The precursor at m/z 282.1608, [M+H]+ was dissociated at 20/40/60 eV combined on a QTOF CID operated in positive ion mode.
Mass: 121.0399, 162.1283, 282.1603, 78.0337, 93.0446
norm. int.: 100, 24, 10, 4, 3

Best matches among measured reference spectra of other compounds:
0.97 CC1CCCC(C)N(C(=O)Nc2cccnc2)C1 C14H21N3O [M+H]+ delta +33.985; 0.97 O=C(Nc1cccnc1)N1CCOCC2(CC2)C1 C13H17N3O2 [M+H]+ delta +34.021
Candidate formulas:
C9H21ClFN7 (+1.5 ppm), C17H19N3O (+2.5 ppm), C15H24NO2P (-3.4 ppm); 14 CHNOPSFCl formulas within 10 ppm
Which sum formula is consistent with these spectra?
C17H19N3O
Which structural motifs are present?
urea; benzene ring; pyridine; piperidine
Any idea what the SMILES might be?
c1ccccc1C1CCN(C(=O)Nc2cccnc2)CC1
